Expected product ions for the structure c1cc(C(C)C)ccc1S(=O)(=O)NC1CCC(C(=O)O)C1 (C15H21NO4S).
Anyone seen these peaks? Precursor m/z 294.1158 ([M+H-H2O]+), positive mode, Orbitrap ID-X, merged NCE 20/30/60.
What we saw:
79.0209 16
79.0539 5 C6H7+
91.0538 100 C7H7+
93.0695 4
95.0488 5 C6H7O+
103.0538 6 C8H7+
104.0616 5 C8H8+
115.0538 4
117.0695 11 C9H9+
119.0852 4 C9H11+
130.0647 6
137.0958 46
141.0695 9
178.0762 5
183.0475 91 C9H11O2S+
294.1164 16 C15H20NO3S+
